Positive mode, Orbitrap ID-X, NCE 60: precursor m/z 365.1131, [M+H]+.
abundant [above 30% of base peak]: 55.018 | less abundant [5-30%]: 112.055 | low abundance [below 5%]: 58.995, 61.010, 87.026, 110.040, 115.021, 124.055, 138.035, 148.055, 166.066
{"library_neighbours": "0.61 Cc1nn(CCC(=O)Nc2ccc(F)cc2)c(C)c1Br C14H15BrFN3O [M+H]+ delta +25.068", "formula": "C18H18F2N2O2S", "precursor_ion": "C18H19F2N2O2S+", "fragments": "115.021 C5H7OS+; 112.055 C6H7FN+; 55.018 C3H3O+", "rdbe": "10", "name": "3-{[3-(3-fluoroanilino)-3-oxopropyl]sulfanyl}-N-(3-fluorophenyl)propanamide", "smiles": "O=C(CCSCCC(=O)Nc1cccc(F)c1)Nc1cccc(F)c1"}
